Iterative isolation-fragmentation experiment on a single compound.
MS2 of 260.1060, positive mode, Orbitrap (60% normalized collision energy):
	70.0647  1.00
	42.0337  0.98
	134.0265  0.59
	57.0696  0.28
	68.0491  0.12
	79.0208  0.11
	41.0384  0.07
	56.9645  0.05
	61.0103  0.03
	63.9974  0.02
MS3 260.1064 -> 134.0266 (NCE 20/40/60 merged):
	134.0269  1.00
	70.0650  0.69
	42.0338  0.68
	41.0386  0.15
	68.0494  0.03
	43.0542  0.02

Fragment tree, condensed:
C10H18N3O3S+ -(C6H10N2O)-> C4H8NO2S+
Adduct: [M+H]+
Formula: C10H17N3O3S
Smiles: CC(C)(C)c1nc(CN2CCCS2(=O)=O)no1
